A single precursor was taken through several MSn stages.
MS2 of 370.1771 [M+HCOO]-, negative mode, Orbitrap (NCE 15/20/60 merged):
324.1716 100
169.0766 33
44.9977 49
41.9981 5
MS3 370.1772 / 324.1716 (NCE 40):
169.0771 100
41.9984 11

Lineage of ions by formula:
C20H24N3O4-, minus CH2O2 gives C19H22N3O2-
Question: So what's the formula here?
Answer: C19H23N3O2
Question: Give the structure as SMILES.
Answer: c1(C(=O)NC2CCC(CO)CC2)cnc(-c2ccccc2)nc1C
